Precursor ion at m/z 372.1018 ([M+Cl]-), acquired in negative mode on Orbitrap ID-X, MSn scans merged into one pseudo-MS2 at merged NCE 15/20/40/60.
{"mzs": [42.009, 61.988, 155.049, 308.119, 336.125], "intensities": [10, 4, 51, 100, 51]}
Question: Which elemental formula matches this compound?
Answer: C21H15N5
Question: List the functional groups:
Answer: benzene ring, indole
Question: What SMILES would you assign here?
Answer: c1ccc(-c2ccc(-n3nnnc3-c3c[nH]c4ccccc34)cc2)cc1
